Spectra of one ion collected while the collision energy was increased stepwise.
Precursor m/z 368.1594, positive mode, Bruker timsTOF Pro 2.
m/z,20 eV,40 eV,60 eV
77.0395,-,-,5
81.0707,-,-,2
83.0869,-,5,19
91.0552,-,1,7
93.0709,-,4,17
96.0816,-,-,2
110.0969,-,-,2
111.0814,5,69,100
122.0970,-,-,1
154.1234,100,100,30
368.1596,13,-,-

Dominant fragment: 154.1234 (C9H16NO+) at low energy, 111.0814 (C7H11O+) at high energy.
Fragmented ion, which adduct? [M+H]+. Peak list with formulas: 154.1234 C9H16NO+; 111.0814 C7H11O+; 83.0869 C6H11+. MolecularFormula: C18H20F3N3O2. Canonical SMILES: FC(F)(F)c1cccc(-c2noc(CN3CCC4(CCCOC4)C3)n2)c1. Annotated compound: 2-({3-[3-(trifluoromethyl)phenyl]-1,2,4-oxadiazol-5-yl}methyl)-7-oxa-2-azaspiro[4.5]decane.
